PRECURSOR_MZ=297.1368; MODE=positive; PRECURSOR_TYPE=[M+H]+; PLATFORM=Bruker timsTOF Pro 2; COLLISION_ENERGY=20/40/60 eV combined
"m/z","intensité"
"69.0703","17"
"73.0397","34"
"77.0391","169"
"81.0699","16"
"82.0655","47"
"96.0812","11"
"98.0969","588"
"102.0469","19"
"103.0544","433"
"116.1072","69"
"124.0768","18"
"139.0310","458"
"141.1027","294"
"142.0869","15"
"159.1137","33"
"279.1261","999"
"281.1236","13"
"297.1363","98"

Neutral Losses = H2O (water) to 279.1261
Formula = C15H21ClN2O2
Smiles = CC(NC(=O)N1CCC(C)(O)CC1)c1cccc(Cl)c1
Name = N-[(1R)-1-(3-chlorophenyl)ethyl]-4-hydroxy-4-methylpiperidine-1-carboxamide
